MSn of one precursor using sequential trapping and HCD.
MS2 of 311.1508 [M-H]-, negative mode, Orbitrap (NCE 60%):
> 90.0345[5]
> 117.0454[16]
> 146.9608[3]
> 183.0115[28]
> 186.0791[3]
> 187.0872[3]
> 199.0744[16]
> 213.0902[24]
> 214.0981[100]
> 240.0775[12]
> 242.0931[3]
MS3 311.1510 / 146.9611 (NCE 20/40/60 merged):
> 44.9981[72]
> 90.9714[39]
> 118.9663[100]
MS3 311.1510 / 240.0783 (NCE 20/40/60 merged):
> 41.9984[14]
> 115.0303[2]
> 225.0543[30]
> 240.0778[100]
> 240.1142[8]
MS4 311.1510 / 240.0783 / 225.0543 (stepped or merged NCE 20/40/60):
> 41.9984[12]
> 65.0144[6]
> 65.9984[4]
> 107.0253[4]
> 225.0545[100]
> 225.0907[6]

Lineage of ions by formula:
C17H19N4O2-, minus C4H9N gives C13H10N3O2-, minus CH3 gives C12H7N3O2-
{"formula": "C17H20N4O2", "smiles": "CCc1cc(=O)nc(-c2cccc(NC(=O)C3CCCN3)c2)[nH]1"}
